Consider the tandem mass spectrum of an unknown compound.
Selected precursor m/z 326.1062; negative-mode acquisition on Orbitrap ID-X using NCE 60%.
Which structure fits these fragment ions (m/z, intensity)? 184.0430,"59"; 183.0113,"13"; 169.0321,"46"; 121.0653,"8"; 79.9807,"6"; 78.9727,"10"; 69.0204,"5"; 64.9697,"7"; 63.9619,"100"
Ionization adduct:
[M-H]-
Identify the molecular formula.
C15H21NO5S
What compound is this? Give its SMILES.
CCc1ccccc1S(=O)(=O)NC(CC1CCOC1)C(=O)O
